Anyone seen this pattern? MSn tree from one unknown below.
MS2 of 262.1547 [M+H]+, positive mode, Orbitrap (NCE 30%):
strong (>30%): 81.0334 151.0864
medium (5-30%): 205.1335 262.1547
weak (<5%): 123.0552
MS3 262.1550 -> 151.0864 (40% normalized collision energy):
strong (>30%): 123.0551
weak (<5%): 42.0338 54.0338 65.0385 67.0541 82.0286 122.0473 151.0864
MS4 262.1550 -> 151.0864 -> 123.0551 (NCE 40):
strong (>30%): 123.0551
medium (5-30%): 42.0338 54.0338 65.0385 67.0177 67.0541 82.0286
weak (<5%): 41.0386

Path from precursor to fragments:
C14H20N3O2+ -(C6H9NO)-> C8H11N2O+ -(C2H4)-> C6H7N2O+
{"formula": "C14H19N3O2", "smiles": "CCn1nc(C)c(C(=O)N(C)Cc2ccoc2)c1C"}
